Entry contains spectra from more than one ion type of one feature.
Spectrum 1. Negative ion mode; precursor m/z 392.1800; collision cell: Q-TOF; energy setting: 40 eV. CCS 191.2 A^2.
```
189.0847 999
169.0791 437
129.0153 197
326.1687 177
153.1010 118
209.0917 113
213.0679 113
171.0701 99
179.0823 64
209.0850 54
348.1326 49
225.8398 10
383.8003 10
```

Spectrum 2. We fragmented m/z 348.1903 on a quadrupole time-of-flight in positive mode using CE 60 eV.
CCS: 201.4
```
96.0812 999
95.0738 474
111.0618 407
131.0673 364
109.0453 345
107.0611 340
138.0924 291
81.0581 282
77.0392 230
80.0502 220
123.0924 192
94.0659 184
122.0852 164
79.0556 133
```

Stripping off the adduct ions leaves 347.1818 from 392.1800 as [M+HCOO]-; 347.1830 from 348.1903 as [M+H]+.
FORMULA: C16H24F3N3O2
FRAGMENTS: from the [M+H]+ precursor, 131.0673 C7H9F2+, 109.0453 C7H6F+, 96.0812 C6H10N+, 95.0738 C6H9N+, 81.0581 C5H7N+
SMILES: Cc1noc(C)c1CC(C)NC(=O)NC1CCC(C(F)(F)F)CC1
